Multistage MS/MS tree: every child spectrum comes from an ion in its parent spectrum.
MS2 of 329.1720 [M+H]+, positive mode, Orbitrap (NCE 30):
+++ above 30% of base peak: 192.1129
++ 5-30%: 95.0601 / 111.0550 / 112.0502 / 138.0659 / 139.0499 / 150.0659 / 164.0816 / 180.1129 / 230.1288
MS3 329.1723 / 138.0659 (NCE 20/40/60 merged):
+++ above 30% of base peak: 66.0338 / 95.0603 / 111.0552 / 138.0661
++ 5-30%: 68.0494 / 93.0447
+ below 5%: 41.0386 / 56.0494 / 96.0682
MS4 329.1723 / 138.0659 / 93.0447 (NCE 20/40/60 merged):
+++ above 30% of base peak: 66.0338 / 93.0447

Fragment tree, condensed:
C16H21N6O2+, minus C10H13N3O gives C6H8N3O+, minus CH3NO gives C5H5N2+
Question: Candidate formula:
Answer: C16H20N6O2
Question: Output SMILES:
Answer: Cc1ccnc(C(=O)N2CCC(C3CC3)C2c2n[nH]c(=O)n2C)n1
